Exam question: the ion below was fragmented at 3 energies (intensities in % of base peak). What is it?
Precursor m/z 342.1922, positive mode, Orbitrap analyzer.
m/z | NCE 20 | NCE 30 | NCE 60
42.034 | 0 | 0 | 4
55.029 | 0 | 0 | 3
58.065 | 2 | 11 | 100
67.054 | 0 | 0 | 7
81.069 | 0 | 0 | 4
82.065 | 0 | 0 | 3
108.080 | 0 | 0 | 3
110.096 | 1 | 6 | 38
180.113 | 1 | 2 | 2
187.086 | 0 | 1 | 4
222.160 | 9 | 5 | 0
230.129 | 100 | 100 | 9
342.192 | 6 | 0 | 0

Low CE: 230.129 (C13H16N3O+) most intense. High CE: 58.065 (C3H8N+) most intense.
Precursor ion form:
[M+H]+
Which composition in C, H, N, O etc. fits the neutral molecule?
C18H23N5O2
Structure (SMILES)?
CC(C)c1noc(CN2CCCC(COc3cc(C#N)ccn3)C2)n1
